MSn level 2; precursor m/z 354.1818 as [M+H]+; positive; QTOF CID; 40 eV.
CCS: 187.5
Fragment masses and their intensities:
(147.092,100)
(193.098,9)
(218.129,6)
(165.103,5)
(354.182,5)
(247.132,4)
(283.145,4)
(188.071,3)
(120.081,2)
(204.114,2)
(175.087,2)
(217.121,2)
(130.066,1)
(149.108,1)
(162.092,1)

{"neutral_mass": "353.1739", "precursor_ion": "C20H24N3O3+", "fragments": "218.129 C12H16N3O+; 193.098 C10H13N2O2+; 165.103 C9H13N2O+; 147.092 C9H11N2+", "formula": "C20H23N3O3", "rdbe": "11", "groups": "amide; phenol; benzene ring; pyridine; morpholine; pyrrolidine", "name": "3-{4-[4-(pyrrolidin-1-yl)pyridine-2-carbonyl]morpholin-2-yl}phenol", "smiles": "O=C(c1cc(N2CCCC2)ccn1)N1CCOC(c2cccc(O)c2)C1"}
